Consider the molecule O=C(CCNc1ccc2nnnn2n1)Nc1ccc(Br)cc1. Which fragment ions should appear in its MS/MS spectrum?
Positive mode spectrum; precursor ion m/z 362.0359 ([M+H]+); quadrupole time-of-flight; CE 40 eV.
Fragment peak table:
**tall (>30%)** 149.058 [C5H5N6+]
**medium (5-30%)** 93.045 169.961 [C6H5BrN+]
**short (<5%)** 80.048 93.057 [C6H7N+] 134.047 [C5H4N5+] 197.955 [C7H5BrNO+]
